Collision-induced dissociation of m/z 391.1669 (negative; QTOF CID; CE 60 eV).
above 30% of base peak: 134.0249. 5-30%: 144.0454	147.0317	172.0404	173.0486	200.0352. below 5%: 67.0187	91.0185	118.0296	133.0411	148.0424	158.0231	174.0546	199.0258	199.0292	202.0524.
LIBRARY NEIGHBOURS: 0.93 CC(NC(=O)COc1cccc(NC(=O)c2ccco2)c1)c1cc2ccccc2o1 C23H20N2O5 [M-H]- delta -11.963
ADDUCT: [M-H]-
FORMULA: C23H24N2O4
FRAGMENTS: 200.0352 C11H6NO3-, 172.0404 C10H6NO2-, 134.0249 C7H4NO2-
SMILES: CCC(NC(=O)COc1cccc(NC(=O)c2ccco2)c1)c1ccc(C)cc1
NAME: N-[3-({[1-(4-methylphenyl)propyl]carbamoyl}methoxy)phenyl]furan-2-carboxamide
